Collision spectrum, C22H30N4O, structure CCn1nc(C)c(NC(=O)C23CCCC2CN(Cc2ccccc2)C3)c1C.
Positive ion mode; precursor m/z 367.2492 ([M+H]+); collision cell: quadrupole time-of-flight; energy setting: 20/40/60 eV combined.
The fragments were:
{"mz": 91.0545, "int": 1000}
{"mz": 367.2500, "int": 994}
{"mz": 228.1390, "int": 348}
{"mz": 200.1441, "int": 164}
{"mz": 349.2388, "int": 160}
{"mz": 230.1658, "int": 133}
{"mz": 81.0701, "int": 43}
{"mz": 137.1078, "int": 34}
{"mz": 202.1349, "int": 31}
{"mz": 198.1281, "int": 31}
{"mz": 138.1036, "int": 24}
